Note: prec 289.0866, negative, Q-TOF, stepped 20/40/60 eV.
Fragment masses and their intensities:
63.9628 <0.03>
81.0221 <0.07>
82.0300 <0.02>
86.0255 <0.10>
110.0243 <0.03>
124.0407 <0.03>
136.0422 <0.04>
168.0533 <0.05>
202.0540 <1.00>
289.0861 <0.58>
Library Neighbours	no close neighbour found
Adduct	[M-H]-
Neutral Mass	290.0936
Candidate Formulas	C11H18N2O5S (+0.8 ppm), C14H15ClN4O (+1.5 ppm), C14H17F3OS (-4.6 ppm), C16H15FO4 (-5.4 ppm), C9H15FN6O2S (-7.7 ppm); 50 CHNOPSFCl formulas within 10 ppm
Formula	C11H18N2O5S
Fragments	202.0540 C8H12NO3S-; 86.0255 C3H4NO2-; 81.0221 C4H3NO-
Groups	amide, alcohol, sulfonamide, furan
Smiles	c1(S(=O)(=O)NC(C)(C)C)ccc(C(=O)NCCO)o1
